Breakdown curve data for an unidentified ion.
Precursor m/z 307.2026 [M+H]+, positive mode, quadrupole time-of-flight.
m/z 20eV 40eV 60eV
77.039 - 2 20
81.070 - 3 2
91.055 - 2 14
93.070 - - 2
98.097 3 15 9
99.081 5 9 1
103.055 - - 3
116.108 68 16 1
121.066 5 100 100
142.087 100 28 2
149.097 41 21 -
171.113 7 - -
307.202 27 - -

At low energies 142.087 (C7H12NO2+) dominates the spectrum; 121.066 (C8H9O+) does so at high energies.
Q: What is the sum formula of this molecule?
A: C17H26N2O3
Q: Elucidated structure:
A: CCOc1ccc(CNC(=O)N2CCCC2(C)CO)cc1C
